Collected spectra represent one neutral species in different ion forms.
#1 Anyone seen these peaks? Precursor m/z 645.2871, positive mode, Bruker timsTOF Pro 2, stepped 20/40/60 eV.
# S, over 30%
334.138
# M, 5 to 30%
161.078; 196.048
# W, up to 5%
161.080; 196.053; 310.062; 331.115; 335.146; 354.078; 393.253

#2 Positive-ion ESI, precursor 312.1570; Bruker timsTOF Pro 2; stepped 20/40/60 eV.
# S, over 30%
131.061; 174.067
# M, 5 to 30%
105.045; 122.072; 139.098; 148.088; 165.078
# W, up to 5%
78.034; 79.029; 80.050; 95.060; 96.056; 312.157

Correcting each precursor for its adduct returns 311.1489 from 645.2871 as [2M+Na]+, 311.1497 from 312.1570 as [M+H]+.
1. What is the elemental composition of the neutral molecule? C15H17N7O
2. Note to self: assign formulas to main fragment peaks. from the [M+H]+ precursor, 174.067 C9H8N3O+, 148.088 C8H10N3+, 131.061 C8H7N2+, 122.072 C6H8N3+, 105.045 C6H5N2+
3. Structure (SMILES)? c1ccnc(NCCNC(=O)NCc2cn3ccccc3n2)n1
